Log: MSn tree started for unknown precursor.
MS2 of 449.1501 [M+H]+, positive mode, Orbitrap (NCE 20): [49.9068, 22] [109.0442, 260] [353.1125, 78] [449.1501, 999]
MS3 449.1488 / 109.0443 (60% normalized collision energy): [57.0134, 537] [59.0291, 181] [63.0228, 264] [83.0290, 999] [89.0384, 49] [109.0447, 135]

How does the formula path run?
C25H22FN2O5+, minus C18H16N2O5 gives C7H6F+
Deduce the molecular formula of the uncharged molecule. C25H21FN2O5. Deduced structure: O1COc2cc(NC(=O)COc3cccc4c3CCN(Cc3ccc(F)cc3)C4=O)ccc21.
